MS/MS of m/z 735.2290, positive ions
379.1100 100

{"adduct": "[2M+Na]+", "neutral_mass": "356.1195", "formula": "C19H20N2O3S", "precursor_ion": "C38H40N4NaO6S2+", "instrument": "Bruker timsTOF Pro 2", "collision_energy": "40 eV", "ccs": "275.0"}
